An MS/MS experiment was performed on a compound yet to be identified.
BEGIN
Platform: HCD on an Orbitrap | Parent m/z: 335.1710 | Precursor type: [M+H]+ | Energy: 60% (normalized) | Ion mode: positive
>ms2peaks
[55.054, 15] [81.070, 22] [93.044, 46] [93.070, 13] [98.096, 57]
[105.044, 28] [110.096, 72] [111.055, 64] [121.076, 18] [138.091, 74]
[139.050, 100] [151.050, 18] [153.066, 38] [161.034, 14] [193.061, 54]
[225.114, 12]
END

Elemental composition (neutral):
C16H22N4O4
Give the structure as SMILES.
COC(=O)c1cccc(NC(=O)CNC2(C(N)=O)CCCCC2)n1
